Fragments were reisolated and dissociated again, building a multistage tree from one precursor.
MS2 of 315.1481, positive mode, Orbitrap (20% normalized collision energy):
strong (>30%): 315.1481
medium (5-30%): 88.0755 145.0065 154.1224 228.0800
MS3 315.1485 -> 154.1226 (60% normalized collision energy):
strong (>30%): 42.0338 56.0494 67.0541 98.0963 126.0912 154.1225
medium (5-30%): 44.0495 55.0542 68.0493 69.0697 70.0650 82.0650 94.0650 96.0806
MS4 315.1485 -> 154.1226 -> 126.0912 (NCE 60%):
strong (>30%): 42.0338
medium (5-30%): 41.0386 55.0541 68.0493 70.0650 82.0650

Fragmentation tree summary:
C13H23N4O3S+ -(C4H7N3O2S)-> C9H16NO+ -(C2H4)-> C7H12NO+
Q: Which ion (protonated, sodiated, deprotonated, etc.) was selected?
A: [M+H]+
Q: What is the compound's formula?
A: C13H22N4O3S
Q: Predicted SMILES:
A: c1(S(=O)(=O)NCC2(N3CCOCC3)CCC2)cnn(C)c1
